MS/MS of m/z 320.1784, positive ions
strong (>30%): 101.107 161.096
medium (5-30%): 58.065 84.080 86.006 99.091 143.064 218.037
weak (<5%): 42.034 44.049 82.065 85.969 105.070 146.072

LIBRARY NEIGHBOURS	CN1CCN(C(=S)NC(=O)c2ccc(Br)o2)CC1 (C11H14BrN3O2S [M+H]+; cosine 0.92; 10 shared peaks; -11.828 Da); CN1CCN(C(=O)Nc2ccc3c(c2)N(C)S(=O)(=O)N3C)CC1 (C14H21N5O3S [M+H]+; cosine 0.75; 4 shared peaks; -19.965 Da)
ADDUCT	[M+H]+
FORMULA	C17H25N3OS
SMILES	CN1CCN(C(=S)NC(=O)c2ccc(C(C)(C)C)cc2)CC1
INSTRUMENT	Orbitrap ID-X
COLLISION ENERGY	60% (normalized)
